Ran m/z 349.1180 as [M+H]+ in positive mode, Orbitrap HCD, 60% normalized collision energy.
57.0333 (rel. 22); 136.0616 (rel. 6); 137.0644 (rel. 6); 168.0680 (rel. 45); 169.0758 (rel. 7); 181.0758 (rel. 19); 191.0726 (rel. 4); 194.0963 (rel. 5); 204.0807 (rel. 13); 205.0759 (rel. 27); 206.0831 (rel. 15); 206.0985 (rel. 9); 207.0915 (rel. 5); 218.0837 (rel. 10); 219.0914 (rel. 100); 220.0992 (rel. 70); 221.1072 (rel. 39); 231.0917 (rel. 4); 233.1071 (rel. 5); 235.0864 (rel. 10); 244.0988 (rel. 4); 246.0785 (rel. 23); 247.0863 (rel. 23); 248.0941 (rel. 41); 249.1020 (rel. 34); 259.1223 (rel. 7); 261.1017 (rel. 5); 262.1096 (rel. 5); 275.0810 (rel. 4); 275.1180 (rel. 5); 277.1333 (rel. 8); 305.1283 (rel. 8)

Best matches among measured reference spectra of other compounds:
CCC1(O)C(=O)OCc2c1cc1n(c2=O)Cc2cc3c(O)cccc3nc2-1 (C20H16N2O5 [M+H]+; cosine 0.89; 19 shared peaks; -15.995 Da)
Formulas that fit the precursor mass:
C20H16N2O4 (-0.8 ppm), C12H20N4O6S (+1.1 ppm), C13H22ClN4O3P (-3.1 ppm), C20H19ClF2O (+4.2 ppm); 51 CHNOPSFCl formulas within 5 ppm
Identify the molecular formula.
C20H16N2O4
What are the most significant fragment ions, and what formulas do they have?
248.0941 C16H12N2O+, 220.0992 C15H12N2+, 219.0914 C15H11N2+
Rings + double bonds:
14
NP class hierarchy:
Alkaloids > Tryptophan alkaloids > Pyrroloquinoline alkaloids
State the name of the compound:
camptothecin
Structure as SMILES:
CCC1(O)C(=O)OCc2c1cc1n(c2=O)Cc2cc3ccccc3nc2-1
Organism(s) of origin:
Camptotheca acuminata, Nothapodytes nimmoniana, Ophiorrhiza pumila and others
